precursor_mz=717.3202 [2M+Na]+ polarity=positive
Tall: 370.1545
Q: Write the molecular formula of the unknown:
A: C18H22FN3O3
Q: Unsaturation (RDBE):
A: 9
Q: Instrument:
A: Bruker timsTOF Pro 2
Q: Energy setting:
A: 40 eV
Q: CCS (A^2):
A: 248.0
